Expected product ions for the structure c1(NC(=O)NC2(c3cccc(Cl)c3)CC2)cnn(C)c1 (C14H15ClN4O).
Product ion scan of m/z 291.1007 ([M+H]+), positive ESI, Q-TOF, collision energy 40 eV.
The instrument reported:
81.0452:8 82.0532:4 96.0559:4 97.0402:5 107.0246:3 115.0551:11 116.0624:12 124.0512:100 151.0314:4 153.0346:2 168.0579:13
Ion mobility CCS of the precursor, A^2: 173.2
